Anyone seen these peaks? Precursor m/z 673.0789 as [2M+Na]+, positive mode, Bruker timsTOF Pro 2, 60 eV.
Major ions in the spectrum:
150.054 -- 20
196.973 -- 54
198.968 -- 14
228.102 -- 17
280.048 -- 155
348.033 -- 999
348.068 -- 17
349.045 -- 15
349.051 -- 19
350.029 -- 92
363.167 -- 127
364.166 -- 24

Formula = C14H15NO4S2
Groups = carboxylic acid; sulfonamide; benzene ring; pyrrolidine; thiophene
Name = rac-(2R,5R)-1-(1-benzothiophene-3-sulfonyl)-5-methylpyrrolidine-2-carboxylic acid
Smiles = CC1CCC(C(=O)O)N1S(=O)(=O)c1csc2ccccc12
